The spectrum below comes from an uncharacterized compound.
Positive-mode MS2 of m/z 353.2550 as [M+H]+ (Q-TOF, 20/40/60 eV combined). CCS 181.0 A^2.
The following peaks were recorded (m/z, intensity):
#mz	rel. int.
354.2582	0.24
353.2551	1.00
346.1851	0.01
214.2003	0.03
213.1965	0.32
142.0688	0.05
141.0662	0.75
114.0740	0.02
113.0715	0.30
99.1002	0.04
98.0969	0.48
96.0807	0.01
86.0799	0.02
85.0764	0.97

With [M+H]+ as the ion type, we get M = 353.2550 - 1.0073 = 352.2477.
Neutral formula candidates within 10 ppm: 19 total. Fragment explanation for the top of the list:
C18H32N4O3 +0.8 ppm, 87%
C11H32N10OS -1.1 ppm, 66%
C13H33ClN8O +3.2 ppm, 78%
C12H33N8O2P +3.7 ppm, 64%
C14H28N10O +8.4 ppm, 64%
On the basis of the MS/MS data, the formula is C18H32N4O3 (+0.8 ppm; 5 rings and double bonds).
Which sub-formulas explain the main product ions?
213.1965 C12H25N2O+, loss of C6H8N2O2
141.0662 C6H9N2O2+, loss of C12H24N2O
113.0715 C5H9N2O+, loss of C13H24N2O2
98.0969 C6H12N+, loss of C12H21N3O3
85.0764 C4H9N2+, loss of C14H24N2O3
Portions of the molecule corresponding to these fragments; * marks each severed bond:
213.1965 *N1CCC(CN2CC(C)OC(C)C2)CC1
141.0662 *C(=O)CN1CCNCC1=O
113.0715 *CN1CCNCC1=O
98.0969 *CC1CCN(*)CC1
The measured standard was 1-(2-{4-[(2,6-dimethylmorpholin-4-yl)methyl]piperidin-1-yl}-2-oxoethyl)piperazin-2-one (C18H32N4O3), SMILES CC1CN(CC2CCN(C(=O)CN3CCNCC3=O)CC2)CC(C)O1.
